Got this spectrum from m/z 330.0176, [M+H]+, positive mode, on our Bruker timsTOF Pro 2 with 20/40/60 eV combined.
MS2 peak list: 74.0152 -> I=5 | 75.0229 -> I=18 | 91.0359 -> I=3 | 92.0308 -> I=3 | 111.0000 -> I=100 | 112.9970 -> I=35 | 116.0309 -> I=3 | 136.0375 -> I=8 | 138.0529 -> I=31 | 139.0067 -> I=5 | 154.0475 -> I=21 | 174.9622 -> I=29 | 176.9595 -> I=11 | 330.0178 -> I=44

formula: C11H11ClF3NO3S
fragments: 154.0475 C5H7F3NO+; 138.0529 C5H7F3N+; 111.0000 C6H4Cl+
rdbe: 5
smiles: c1(S(=O)(=O)N2CCC(O)(C(F)(F)F)C2)cccc(Cl)c1
